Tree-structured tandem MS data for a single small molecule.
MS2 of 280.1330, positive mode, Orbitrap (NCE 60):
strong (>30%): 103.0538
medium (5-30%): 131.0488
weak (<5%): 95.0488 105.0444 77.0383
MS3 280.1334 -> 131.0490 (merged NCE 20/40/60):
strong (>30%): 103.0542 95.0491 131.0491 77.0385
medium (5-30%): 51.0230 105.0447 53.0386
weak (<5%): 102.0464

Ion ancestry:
C18H18NO2+ -(C9H11NO)-> C9H7O+
Note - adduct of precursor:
[M+H-H2O]+
Formula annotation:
C18H19NO3
What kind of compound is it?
Cinnamic acid amides
Identify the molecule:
(-)-aegeline
Annotation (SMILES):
COc1ccc(C(O)CNC(=O)C=Cc2ccccc2)cc1
